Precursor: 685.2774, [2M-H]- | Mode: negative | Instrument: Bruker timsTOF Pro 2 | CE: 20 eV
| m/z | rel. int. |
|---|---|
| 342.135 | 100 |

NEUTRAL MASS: 343.1420
FORMULA: C19H21NO5
FRAGMENTS: 342.135 C19H20NO5-
RDBE: 10
